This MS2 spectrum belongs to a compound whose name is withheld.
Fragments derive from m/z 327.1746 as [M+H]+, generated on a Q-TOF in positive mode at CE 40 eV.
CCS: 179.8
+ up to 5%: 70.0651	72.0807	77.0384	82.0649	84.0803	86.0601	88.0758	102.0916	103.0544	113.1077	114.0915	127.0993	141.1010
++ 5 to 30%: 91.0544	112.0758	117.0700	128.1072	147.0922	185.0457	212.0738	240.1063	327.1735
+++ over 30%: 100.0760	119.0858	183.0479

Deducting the [M+H]+ adduct from the precursor gives 327.1746 - 1.0073 = 326.1673 Da.
formula_candidates=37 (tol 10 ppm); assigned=C16H26N2O3S; error=+2.8 ppm; rdbe=5
MS2 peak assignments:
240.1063 C12H18NO2S+, loss of morpholine (C4H9NO)
212.0738 C10H14NO2S+, loss of C6H13NO
183.0479 C9H11O2S+, loss of C7H16N2O
128.1072 C7H14NO+, loss of C9H13NO2S
119.0858 C9H11+, loss of C7H16N2O3S
117.0700 C9H9+, loss of C7H18N2O3S
112.0758 C6H10NO+, loss of C10H17NO2S
100.0760 C5H10NO+, loss of C11H17NO2S; methylene-morpholinium
91.0544 C7H7+, loss of C9H20N2O3S; benzyl/tropylium
Cleavage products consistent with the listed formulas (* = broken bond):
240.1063 *CCCNS(=O)(=O)c1ccc(C(C)C)cc1
212.0738 *CNS(=O)(=O)c1ccc(C(C)C)cc1
183.0479 *S(=O)(=O)c1ccc(C(C)C)cc1
128.1072 *CCCN1CCOCC1
Output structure CC(C)c1ccc(S(=O)(=O)NCCCN2CCOCC2)cc1, formula C16H26N2O3S.
